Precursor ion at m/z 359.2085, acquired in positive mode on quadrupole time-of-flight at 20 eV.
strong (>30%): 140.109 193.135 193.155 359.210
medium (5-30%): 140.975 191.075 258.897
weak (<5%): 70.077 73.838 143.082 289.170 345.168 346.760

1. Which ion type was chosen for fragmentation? [M+H]+
2. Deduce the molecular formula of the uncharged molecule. C19H26N4O3
3. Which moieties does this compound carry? amide, urea, benzene ring, pyrrolidine
4. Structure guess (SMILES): CC(C)(C)C(=O)N1CCCC1C(=O)Nc1cccc(N2CCNC2=O)c1
